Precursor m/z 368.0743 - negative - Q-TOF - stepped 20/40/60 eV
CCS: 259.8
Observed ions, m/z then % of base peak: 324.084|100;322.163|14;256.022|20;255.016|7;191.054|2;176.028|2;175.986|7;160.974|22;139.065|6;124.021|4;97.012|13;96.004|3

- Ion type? [M-H]-
- What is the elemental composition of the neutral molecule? C15H19N3O4S2
- Structure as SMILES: C1CC1C(C)n1nc(NS(=O)(=O)c2cc(C(=O)O)sc2C)cc1C
